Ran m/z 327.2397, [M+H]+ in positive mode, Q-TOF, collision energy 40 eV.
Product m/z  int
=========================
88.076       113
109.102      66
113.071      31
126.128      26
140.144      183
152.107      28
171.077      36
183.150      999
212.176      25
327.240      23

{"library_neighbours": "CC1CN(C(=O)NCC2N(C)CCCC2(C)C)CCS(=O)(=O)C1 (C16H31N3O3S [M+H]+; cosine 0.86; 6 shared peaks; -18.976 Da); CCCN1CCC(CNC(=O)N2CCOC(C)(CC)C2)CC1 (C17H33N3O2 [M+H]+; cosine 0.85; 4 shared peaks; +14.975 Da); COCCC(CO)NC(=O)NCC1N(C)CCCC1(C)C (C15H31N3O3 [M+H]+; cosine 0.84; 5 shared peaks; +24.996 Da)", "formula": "C16H30N4O3", "fragments": "183.150 C10H19N2O+; 140.144 C9H18N+; 88.076 C4H10NO+", "groups": "lactam, methoxy, tertiary amine, urea, piperidine", "smiles": "COCCN1CN(C(=O)NCC2N(C)CCCC2(C)C)CC1=O"}
